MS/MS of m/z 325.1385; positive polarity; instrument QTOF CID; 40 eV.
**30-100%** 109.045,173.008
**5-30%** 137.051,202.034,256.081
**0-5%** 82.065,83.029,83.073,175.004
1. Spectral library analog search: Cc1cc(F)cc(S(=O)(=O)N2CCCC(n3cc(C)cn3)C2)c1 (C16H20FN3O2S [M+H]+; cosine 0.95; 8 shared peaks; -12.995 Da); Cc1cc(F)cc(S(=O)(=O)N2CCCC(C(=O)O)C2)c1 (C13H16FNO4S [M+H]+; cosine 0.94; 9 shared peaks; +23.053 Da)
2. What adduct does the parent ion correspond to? [M+H]+
3. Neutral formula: C16H21FN2O2S
4. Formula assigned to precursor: C16H22FN2O2S+
5. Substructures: tertiary amine, sulfonamide, benzene ring, piperidine, aryl fluoride
6. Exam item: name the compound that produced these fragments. 4-(2,5-dihydro-1H-pyrrol-1-yl)-1-(3-fluoro-5-methylbenzenesulfonyl)piperidine
7. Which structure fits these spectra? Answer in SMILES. Cc1cc(F)cc(S(=O)(=O)N2CCC(N3CC=CC3)CC2)c1
